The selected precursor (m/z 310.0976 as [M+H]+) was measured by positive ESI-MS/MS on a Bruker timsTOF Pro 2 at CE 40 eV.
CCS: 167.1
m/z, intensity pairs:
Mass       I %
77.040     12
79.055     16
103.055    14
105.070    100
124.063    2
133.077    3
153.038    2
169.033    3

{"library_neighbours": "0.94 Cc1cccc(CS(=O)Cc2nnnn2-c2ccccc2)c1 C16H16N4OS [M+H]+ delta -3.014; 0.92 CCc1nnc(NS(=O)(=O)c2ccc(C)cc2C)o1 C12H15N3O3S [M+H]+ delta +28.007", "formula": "C12H15N5O3S", "rdbe": "8", "name": "5-(3,4-dimethylbenzenesulfonamido)-N-methyl-1H-1,2,3-triazole-4-carboxamide", "smiles": "CNC(=O)c1nn[nH]c1NS(=O)(=O)c1ccc(C)c(C)c1"}
